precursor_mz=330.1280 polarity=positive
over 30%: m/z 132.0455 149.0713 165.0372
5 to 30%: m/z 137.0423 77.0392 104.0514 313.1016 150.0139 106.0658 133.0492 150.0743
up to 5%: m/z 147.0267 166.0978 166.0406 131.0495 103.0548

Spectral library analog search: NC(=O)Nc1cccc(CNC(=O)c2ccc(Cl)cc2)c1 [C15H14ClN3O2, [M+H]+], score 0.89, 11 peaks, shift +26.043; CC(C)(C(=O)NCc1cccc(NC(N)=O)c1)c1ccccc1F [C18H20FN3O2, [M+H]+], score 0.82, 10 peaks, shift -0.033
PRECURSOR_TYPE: [M+H]+
What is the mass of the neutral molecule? 329.1198
Candidate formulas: C12H22F3N3S2 (0.0 ppm), C17H19N3O2S (+2.8 ppm), C16H21ClFNO3 (+4.0 ppm), C13H19N3O7 (-4.8 ppm), C18H20NO3P (+8.0 ppm); 53 CHNOPSFCl formulas within 10 ppm
What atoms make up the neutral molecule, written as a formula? C17H19N3O2S
Compound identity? N-{[3-(carbamoylamino)phenyl]methyl}-2-(5-methylthiophen-2-yl)cyclopropane-1-carboxamide
Deduced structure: C1(c2ccc(C)s2)CC1C(=O)NCc1cccc(NC(N)=O)c1
Which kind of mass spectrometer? Bruker timsTOF Pro 2
CE: 20/40/60 eV combined
Collision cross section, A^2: 176.6
